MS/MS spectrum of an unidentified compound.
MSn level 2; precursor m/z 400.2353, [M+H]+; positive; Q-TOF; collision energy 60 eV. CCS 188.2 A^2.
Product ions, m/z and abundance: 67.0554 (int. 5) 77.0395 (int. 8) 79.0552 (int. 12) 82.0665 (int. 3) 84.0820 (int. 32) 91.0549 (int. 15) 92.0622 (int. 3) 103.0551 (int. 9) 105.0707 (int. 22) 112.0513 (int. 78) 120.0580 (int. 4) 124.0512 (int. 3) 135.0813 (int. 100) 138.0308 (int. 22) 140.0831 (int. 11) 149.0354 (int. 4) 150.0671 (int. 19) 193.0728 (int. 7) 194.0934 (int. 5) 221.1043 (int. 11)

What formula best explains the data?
C21H29N5O3
Any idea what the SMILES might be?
c1c(NC2CCN(C(=O)NCc3cc(C)cc(OC)c3)CC2)ncnc1OCC
Common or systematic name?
4-[(6-ethoxypyrimidin-4-yl)amino]-N-[(3-methoxy-5-methylphenyl)methyl]piperidine-1-carboxamide
